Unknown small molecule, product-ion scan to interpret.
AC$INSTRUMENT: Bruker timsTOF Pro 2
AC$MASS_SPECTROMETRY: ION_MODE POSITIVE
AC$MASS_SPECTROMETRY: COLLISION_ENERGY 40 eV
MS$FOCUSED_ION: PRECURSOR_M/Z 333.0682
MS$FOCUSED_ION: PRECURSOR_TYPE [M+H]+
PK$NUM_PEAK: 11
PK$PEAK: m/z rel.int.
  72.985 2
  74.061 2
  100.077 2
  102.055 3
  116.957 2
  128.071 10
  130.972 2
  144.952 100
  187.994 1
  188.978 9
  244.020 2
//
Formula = C13H17ClN2O4S
Smiles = c1(Cl)ccc(C(=O)N2CCOC(CN(C)CC(=O)O)C2)s1
